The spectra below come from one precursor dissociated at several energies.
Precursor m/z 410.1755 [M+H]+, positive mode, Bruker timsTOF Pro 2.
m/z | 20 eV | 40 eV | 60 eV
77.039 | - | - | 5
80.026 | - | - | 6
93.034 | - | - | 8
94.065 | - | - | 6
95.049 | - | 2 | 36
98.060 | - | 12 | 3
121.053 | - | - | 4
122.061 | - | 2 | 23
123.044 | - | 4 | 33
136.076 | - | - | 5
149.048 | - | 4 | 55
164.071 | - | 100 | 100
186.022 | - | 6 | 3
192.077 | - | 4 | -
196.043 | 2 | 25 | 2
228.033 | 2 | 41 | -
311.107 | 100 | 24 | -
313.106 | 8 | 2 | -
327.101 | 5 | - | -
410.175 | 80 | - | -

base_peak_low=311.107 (C14H19N2O4S+); base_peak_high=164.071 (C9H10NO2+)
Formula	C19H27N3O5S
Smiles	COc1ccc(S(=O)(=O)N2CCCCC2C(=O)N2CCCC2)cc1NC(C)=O
